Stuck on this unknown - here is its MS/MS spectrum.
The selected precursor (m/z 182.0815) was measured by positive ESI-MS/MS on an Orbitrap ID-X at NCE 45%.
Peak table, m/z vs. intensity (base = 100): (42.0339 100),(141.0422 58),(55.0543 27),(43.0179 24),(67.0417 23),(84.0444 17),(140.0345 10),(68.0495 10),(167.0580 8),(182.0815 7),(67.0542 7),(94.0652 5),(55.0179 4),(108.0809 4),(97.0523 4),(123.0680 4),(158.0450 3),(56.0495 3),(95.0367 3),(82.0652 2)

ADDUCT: [M+H]+
NEUTRAL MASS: 181.0739
PRECURSOR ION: C9H12NO3+
FRAGMENTS: 167.0580 C8H9NO3+, 141.0422 C6H7NO3+, 140.0345 C6H6NO3+, 94.0652 C6H8N+, 84.0444 C4H6NO+, 68.0495 C4H6N+, 67.0417 C4H5N+, 55.0543 C4H7+
NEUTRAL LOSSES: CH3 (a methyl radical) to 167.0580
FORMULA: C9H11NO3
RDBE: 5
GROUPS: carboxylic acid
SMILES: Cc1nc(CC2CC2)oc1C(=O)O
